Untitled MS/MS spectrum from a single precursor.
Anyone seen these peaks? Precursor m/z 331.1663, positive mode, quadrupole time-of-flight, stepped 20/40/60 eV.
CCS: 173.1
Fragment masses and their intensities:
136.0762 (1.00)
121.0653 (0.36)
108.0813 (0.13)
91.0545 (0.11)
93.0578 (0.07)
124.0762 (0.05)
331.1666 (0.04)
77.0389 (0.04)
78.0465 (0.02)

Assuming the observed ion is [M+H]+, M is 331.1663 - 1.0073 = 330.1590 Da.
At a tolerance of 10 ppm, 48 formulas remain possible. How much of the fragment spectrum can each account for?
C15H23FN2O5 -0.2 ppm, 100%
C11H22N8O2S +1.2 ppm, 100%
C18H22N2O4 +3.2 ppm, 100%
C16H19FN6O -4.3 ppm, 100%
Parsimony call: C18H22N2O4 (+3.2 ppm, RDBE 9) beats C15H23FN2O5, which covers the fragments equally but needs more heteroatom kinds.
What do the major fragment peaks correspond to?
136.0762 C8H10NO+, loss of C10H13NO3
124.0762 C7H10NO+, loss of C11H13NO3
121.0653 C8H9O+, loss of C10H14N2O3
108.0813 C7H10N+, loss of C11H13NO4
93.0578 C6H7N+, loss of C12H16NO4
91.0545 C7H7+, loss of C11H16N2O4; benzyl/tropylium
77.0389 C6H5+, loss of C12H18N2O4; phenyl
Cleaved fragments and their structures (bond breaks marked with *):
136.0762 *Cc1c(C)cc(C)[nH]c1=O
124.0762 *c1c(C)cc(C)[nH]c1=O
121.0653 *Cc1cccc(OC)c1
91.0545 *Cc1cccc(*)c1
Compound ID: N-[(4,6-dimethyl-2-oxo-1,2-dihydropyridin-3-yl)methyl]-2-[(3-methoxyphenyl)methoxy]acetamide; molecular formula C18H22N2O4; SMILES COc1cccc(COCC(=O)NCc2c(C)cc(C)[nH]c2=O)c1
